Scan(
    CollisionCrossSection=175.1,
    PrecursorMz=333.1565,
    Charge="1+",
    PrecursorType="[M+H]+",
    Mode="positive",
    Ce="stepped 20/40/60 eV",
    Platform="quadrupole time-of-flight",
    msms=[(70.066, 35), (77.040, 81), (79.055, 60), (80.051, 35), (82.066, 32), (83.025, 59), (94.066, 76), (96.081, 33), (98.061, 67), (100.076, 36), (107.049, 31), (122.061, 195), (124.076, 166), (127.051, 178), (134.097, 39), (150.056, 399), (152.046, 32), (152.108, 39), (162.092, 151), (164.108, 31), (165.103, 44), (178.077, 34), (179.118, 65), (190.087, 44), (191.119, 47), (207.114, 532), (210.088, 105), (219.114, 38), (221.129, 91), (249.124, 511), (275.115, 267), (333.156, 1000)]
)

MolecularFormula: C16H20N4O4
Translate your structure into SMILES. Cc1noc(C2CN(C(=O)c3noc4c3CCCC4)CC(C)O2)n1
